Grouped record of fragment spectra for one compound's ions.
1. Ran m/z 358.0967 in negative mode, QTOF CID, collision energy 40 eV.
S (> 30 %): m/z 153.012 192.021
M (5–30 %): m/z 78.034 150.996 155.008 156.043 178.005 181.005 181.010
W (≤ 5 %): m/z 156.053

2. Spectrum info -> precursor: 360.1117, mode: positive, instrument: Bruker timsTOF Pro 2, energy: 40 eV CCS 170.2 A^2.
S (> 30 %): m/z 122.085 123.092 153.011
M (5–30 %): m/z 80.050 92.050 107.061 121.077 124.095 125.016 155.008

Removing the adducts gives 359.1040 from 358.0967 as [M-H]-, 359.1044 from 360.1117 as [M+H]+.
Suggest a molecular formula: C18H18ClN3O3. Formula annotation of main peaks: from the [M-H]- precursor, 192.021 C10H7ClNO-; 178.005 C9H5ClNO-; 153.012 C8H6ClO-; 150.996 C8H4ClO-; 78.034 C5H4N-. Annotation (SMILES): CN(Cc1ccncc1)C(=O)CNC(=O)C1Cc2cc(Cl)ccc2O1.
